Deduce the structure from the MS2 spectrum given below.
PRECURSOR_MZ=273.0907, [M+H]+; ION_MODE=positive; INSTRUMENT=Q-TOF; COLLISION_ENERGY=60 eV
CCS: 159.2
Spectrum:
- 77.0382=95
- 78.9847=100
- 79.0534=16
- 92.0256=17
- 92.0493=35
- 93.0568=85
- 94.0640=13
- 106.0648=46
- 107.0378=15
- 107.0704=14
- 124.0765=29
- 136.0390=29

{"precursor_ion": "C11H17N2O4S+", "diagnostic_ions": "77.0382 = phenyl", "formula": "C11H16N2O4S", "rdbe": "5", "groups": "amide, methoxy, sulfonamide, benzene ring", "name": "N-(3-methoxyphenyl)-2-(N-methylmethanesulfonamido)acetamide", "smiles": "COc1cccc(NC(=O)CN(C)S(C)(=O)=O)c1"}
